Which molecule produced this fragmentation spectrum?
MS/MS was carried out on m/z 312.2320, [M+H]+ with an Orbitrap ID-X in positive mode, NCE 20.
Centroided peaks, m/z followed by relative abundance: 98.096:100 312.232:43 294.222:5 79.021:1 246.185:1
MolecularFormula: C21H29NO. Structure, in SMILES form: OC(CCN1CCCCC1)(c1ccccc1)C1CC2C=CC1C2. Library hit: biperiden.
